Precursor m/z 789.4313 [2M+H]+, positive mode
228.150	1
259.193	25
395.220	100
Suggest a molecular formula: C21H26N6O2
Parent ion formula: C42H53N12O4+
What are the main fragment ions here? 395.220 C21H27N6O2+; 259.193 C15H23N4+
Propose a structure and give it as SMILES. c1coc(-c2noc(CN3CCC4(CC3)CC4c3nnc4n3CCCCC4)n2)c1
Instrument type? Bruker timsTOF Pro 2
Which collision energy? 20/40/60 eV combined
CCS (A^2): 277.2
